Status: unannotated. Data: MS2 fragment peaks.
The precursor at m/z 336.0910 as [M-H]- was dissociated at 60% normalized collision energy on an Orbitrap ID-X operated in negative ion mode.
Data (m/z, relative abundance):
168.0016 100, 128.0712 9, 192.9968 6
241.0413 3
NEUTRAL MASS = 337.0993
FORMULA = C16H17ClFN3O2
RDBE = 9
SMILES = CNC(=O)C1CCCCN1C(=O)c1[nH]c2ccc(F)cc2c1Cl
